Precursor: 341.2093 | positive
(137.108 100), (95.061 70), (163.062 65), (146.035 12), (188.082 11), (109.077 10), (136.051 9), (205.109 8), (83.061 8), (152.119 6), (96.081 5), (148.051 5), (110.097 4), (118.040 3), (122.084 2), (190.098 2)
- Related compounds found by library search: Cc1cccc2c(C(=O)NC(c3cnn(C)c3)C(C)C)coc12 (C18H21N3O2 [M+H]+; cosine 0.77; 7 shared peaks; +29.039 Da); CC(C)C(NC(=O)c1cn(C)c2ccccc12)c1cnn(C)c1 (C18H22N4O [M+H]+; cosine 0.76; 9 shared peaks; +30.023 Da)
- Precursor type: [M+H]+
- Empirical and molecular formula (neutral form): C18H24N6O
- Annotate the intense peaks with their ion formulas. 188.082 C10H10N3O+; 163.062 C7H7N4O+; 146.035 C7H4N3O+; 137.108 C8H13N2+; 95.061 C5H7N2+
- Tentative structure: CC(C)C(NC(=O)c1cnc2c(cnn2C(C)C)c1)c1cnn(C)c1
- MS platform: Bruker timsTOF Pro 2
- CE: 40 eV
- CCS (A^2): 199.1
